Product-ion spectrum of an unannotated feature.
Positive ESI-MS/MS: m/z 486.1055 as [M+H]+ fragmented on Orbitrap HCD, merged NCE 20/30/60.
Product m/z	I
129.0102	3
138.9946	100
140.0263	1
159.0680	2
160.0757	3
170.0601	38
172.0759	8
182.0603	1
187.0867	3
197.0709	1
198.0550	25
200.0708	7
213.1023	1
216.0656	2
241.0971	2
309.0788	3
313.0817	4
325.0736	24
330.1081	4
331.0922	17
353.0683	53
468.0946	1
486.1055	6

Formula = C23H20ClN3O7
Smiles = O=C(O)CC(NC(=O)C(Cc1cc(=O)[nH]c2ccccc12)NC(=O)c1ccc(Cl)cc1)C(=O)O
